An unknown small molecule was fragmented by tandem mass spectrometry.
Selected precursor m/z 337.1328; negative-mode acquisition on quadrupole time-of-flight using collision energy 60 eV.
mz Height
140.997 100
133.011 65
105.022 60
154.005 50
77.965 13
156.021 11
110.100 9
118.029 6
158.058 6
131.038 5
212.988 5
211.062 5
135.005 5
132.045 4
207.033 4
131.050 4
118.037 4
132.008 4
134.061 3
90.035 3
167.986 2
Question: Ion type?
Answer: [M-H]-
Question: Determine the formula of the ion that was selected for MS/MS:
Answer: C17H22ClN2O3-
Question: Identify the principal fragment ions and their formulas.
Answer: 207.033 C10H8ClN2O-; 156.021 C7H7ClNO-; 154.005 C7H5ClNO-; 134.061 C8H8NO-; 132.045 C8H6NO-; 131.050 C9H7O-; 118.029 C7H4NO-; 110.100 C7H12N-
Question: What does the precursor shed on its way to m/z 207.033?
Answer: C7H14O2
Question: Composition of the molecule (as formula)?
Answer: C17H23ClN2O3
Question: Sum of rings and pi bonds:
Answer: 7
Question: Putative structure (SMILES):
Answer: COc1ccc(Cl)c(N2CCN(CC3(CC(=O)O)CC3)CC2)c1
